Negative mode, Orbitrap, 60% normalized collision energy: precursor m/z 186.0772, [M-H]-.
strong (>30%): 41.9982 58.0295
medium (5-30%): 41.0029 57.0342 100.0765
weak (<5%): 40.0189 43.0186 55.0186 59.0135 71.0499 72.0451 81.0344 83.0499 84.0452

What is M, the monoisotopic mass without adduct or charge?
187.0845
Identify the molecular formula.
C8H13NO4
Diagnostic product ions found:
59.0135 = acetate or sugar cross-ring ion, 41.9982 = cyanate
So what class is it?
Medium-chain keto acids and derivatives
What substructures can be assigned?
carboxylic acid, amide, ketone
Name:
Alaremycin 2
Structure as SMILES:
O=C(CCC(=O)O)C(C)NC(C)=O
